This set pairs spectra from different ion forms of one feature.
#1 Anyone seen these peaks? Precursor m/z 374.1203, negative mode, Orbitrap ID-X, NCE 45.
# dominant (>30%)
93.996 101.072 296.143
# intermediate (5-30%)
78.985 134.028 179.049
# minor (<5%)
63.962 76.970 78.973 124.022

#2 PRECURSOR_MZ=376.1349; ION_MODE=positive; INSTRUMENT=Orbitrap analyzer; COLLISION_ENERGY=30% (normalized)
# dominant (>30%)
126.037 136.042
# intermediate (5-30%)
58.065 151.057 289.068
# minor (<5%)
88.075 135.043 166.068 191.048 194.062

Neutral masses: 375.1276 from 374.1203 as [M-H]-; 375.1276 from 376.1349 as [M+H]+.
{"formula": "C15H25N3O4S2", "fragments": "from the [M-H]- precursor, 296.143 C14H22N3O2S-; 179.049 C5H11N2O3S-; 134.028 C4H8NO2S-; 101.072 C4H9N2O-; 93.996 CH4NO2S-", "smiles": "CC(C)(NS(C)(=O)=O)C(=O)NCC(c1cccs1)N1CCOCC1"}
